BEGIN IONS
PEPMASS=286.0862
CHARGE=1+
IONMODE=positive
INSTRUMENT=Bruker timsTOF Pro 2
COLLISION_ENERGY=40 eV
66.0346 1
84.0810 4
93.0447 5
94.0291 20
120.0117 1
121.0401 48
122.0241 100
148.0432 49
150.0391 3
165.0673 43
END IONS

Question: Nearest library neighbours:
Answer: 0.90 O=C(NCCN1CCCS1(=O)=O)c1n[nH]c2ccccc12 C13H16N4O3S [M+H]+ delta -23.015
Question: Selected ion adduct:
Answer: [M+H]+
Question: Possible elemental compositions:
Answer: C11H15N3O4S (+2.1 ppm), C8H13F2N3O6 (+5.9 ppm), C12H16FN3S2 (+6.9 ppm), C10H18F2NO2PS (+8.9 ppm); 39 CHNOPSFCl formulas within 10 ppm
Question: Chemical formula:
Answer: C11H15N3O4S
Question: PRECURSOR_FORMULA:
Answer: C11H16N3O4S+
Question: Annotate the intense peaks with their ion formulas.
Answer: 165.0673 C8H9N2O2+, 148.0432 C5H10NO2S+, 122.0241 C6H4NO2+, 121.0401 C6H5N2O+, 94.0291 C5H4NO+
Question: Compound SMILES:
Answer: O=S1(=O)CCCN1CCNC(=O)c1cccnc1O
